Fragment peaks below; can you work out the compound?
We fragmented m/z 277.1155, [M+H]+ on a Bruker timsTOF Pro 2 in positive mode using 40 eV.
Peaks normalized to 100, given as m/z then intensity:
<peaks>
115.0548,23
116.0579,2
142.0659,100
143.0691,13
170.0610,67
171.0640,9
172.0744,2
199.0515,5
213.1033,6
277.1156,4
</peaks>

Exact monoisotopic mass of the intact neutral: 276.1074. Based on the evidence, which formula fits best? C15H14F2N2O. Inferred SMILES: Cc1nc2ccccc2cc1C(=O)NC1CC(F)(F)C1.
